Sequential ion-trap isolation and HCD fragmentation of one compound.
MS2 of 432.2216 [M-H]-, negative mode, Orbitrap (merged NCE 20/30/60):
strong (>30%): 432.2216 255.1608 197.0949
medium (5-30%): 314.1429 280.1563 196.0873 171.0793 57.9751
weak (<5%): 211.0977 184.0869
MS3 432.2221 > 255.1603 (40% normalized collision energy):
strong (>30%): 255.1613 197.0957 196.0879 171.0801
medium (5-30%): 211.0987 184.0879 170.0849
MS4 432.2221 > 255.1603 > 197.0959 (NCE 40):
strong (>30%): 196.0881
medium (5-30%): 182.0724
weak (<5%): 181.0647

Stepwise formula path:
C25H30N5S- -(C10H11NS)-> C15H19N4- -(C3H8N)-> C12H11N3-
Formula: C25H31N5S
Smiles: N1(C)CCN(c2cc(C)c3cc(NC(=S)NCCc4cccc(C)c4)ccc3n2)CC1
Name: 3-[4-METHYL-2-(4-METHYLPIPERAZIN-1-YL)QUINOLIN-6-YL]-1-[2-(3-METHYLPHENYL)ETHYL]THIOUREA
